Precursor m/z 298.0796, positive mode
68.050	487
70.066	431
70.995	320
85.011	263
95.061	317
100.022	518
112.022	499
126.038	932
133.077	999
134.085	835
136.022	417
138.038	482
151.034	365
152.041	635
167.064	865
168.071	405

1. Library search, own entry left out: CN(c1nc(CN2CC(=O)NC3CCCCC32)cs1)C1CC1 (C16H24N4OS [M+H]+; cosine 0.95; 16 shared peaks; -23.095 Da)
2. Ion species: [M+H]+
3. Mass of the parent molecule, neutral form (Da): 297.0718
4. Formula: C11H15N5OS2
5. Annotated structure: CN(c1nc(CSc2n[nH]c(=O)n2C)cs1)C1CC1
6. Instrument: Bruker timsTOF Pro 2
7. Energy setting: 40 eV
8. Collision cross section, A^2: 164.8
